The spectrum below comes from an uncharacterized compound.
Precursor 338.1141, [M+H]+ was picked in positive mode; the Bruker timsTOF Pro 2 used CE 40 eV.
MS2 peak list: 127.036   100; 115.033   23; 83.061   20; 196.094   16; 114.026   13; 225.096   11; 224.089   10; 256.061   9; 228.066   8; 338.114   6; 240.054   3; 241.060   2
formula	C16H17F2N3OS
groups	lactam, thioether, benzene ring, imidazole, aryl fluoride
smiles	Cn1ccnc1SC1CCCN(Cc2ccc(F)cc2F)C1=O
